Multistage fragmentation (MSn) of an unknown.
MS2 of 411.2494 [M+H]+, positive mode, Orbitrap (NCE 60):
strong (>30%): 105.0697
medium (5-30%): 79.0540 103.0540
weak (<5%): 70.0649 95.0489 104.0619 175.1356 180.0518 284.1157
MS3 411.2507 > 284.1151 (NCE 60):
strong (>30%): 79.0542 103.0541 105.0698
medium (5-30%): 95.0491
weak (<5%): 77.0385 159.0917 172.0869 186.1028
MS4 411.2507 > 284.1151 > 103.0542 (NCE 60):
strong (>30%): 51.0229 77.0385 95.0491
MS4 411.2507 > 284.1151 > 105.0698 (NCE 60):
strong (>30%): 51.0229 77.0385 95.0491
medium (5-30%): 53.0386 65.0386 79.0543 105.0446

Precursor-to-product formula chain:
C22H31N6O2+ -(C8H17N)-> C14H14N5O2+ -(C6H7N5O2)-> C8H7+
C22H31N6O2+ -(C8H17N)-> C14H14N5O2+ -(C6H5N5O2)-> C8H9+
{"formula": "C22H30N6O2", "class": "Pteridines and derivatives", "name": "Vesatolimod", "smiles": "CCCCOc1nc(N)c2c(n1)N(Cc1cccc(CN3CCCC3)c1)CC(=O)N2"}
